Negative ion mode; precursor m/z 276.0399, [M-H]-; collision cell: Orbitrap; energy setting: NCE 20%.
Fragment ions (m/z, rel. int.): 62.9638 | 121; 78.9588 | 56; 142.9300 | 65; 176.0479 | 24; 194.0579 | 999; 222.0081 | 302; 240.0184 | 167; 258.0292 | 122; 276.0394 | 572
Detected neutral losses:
H4O2 (two waters) to 240.0184
From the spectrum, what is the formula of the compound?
C6H17NO7P2
What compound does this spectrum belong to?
Neridronic acid
Identify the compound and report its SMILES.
NCCCCCC(O)(P(=O)(O)O)P(=O)(O)O
